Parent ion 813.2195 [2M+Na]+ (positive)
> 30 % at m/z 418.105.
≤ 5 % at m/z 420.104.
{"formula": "C20H18ClN5O2", "instrument": "Bruker timsTOF Pro 2", "collision_energy": "40 eV", "ccs": "266.1"}
